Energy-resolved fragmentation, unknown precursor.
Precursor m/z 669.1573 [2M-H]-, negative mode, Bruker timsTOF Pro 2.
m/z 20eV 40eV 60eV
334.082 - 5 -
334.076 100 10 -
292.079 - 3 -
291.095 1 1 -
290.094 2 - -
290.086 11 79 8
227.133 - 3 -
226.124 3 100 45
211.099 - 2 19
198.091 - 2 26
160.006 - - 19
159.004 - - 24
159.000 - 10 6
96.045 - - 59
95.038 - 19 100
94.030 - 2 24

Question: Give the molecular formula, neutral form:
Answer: C16H17NO5S
Question: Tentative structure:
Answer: Cc1ccccc1C1(NS(=O)(=O)c2cc(C)c(C(=O)O)o2)CC1
